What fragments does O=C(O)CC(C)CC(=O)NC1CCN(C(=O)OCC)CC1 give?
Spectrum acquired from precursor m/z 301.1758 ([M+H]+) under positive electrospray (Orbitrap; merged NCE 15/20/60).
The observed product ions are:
strong (>30%): 84.0804 128.0702 156.1015
medium (5-30%): 55.0539 56.0492 59.0488 173.1283 283.1654 301.1754
weak (<5%): 101.0593 112.1116 255.1338
